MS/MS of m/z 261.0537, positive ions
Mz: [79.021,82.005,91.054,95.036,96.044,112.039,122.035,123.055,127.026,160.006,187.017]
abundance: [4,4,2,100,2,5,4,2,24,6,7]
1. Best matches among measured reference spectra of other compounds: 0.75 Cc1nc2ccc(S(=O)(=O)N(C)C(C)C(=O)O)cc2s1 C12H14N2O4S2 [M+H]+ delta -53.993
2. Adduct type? [M+H]+
3. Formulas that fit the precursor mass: C8H14ClFO6 (+0.5 ppm), C9H12N2O5S (-1.0 ppm), C12H17ClS2 (+1.6 ppm), C9H9F5O3 (-2.9 ppm), C6H10F2N2O7 (+3.1 ppm); 22 CHNOPSFCl formulas within 5 ppm
4. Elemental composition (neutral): C9H12N2O5S
5. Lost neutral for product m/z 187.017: C3H6O2
6. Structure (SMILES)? S(=O)(=O)(NCC(=O)O)c1ccc(OCC)nc1
7. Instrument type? Orbitrap ID-X
8. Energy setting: NCE 60
